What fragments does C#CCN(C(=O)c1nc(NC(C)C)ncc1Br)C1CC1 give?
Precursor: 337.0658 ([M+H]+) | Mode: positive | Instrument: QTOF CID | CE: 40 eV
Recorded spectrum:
• 239.9784 = 4 C8H7BrN3O+
• 211.9823 = 28 C7H7BrN3+
• 210.9756 = 15
• 199.9814 = 5 C6H7BrN3+
• 194.9538 = 2
• 186.9724 = 2
• 173.9666 = 5 C4H5BrN3+
• 171.9515 = 100 C4H3BrN3+
• 160.0882 = 3
• 144.9408 = 11
• 133.0643 = 34
• 132.0563 = 4 C7H6N3+
• 105.0447 = 3
• 95.0619 = 3
CCS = 172.2
